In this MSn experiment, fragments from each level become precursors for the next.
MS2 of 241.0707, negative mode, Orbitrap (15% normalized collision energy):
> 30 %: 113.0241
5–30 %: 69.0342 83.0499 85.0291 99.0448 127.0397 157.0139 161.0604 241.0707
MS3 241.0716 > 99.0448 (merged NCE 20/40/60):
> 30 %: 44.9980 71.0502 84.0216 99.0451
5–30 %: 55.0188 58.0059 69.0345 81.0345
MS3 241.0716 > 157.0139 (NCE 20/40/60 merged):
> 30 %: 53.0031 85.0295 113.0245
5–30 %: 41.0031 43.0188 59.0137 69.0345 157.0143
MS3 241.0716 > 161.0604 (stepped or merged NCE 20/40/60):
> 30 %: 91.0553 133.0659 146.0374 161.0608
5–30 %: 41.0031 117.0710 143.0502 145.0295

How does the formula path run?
C11H13O6- -(C6H6O4)-> C5H7O2-
C11H13O6- -(C5H8O)-> C6H5O5-
C11H13O6- -(CH4O4)-> C10H9O2-
Adduct: [M-H]-
Formula: C11H14O6
Smiles: CC=CC1OC2=C(C(=O)OC2(C)O)C(O)C1O
Name: Massarilactone D
Reported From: Carpobrotus edulis
